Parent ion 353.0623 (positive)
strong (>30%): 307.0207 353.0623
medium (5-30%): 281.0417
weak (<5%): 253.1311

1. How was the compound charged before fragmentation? [M+H]+
2. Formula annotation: C15H16N2O4S2
3. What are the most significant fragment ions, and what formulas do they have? 307.0207 C13H11N2O3S2+; 281.0417 C12H13N2O2S2+
4. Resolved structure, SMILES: c1cc(Sc2cccc(C)c2)c(S(=O)(=O)NC(=O)OCC)cn1
5. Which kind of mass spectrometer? Orbitrap ID-X
6. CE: NCE 20
